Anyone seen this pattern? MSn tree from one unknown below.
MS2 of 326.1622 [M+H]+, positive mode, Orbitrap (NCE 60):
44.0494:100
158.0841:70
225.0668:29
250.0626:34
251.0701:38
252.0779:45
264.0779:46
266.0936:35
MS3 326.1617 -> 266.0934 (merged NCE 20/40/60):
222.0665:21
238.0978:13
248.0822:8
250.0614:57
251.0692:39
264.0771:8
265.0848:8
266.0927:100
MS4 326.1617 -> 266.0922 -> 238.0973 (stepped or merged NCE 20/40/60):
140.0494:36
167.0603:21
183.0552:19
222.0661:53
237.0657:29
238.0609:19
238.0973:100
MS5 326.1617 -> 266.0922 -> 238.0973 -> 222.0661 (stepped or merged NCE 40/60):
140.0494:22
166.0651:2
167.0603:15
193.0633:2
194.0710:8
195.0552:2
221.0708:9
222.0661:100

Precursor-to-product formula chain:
C17H20N5O2+ -(C2H8N2)-> C15H12N3O2+ -(CO)-> C14H12N3O+ -(CH4)-> C13H8N3O+
formula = C17H19N5O2
class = Organoheterocyclic compounds > Isoquinolines and derivatives > Isoquinoline quinones
name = Pixantrone
smiles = NCCNc1ccc(NCCN)c2c1C(=O)c1ccncc1C2=O
